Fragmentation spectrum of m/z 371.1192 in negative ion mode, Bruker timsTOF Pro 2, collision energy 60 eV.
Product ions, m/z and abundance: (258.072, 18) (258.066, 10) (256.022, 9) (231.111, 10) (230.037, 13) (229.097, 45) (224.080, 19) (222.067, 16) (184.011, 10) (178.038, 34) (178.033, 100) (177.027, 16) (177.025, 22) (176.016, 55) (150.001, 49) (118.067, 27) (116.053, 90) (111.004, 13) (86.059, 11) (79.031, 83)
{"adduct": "[M-H]-", "neutral_mass": "372.1256", "precursor_ion": "C18H19N4O3S-", "fragments": "258.072 C13H12N3OS-, 184.011 C10H4N2S-, 178.033 C9H8NOS-, 86.059 C4H8NO-, 79.031 C4H3N2-", "formula": "C18H20N4O3S", "rdbe": "11", "groups": "amide; morpholine; thiophene", "smiles": "O=C(Nc1sc2c(c1C(=O)N1CCOCC1)CCCC2)c1cnccn1", "name": "N-[3-(morpholine-4-carbonyl)-4,5,6,7-tetrahydro-1-benzothiophen-2-yl]pyrazine-2-carboxamide"}
